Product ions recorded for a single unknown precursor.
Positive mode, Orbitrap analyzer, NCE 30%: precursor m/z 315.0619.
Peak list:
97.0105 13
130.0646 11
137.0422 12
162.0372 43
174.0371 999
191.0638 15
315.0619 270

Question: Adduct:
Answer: [M+H]+
Question: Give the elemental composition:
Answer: C16H14N2OS2
Question: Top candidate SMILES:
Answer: O=C(Cc1cccs1)NCc1cccnc1-c1ccsc1
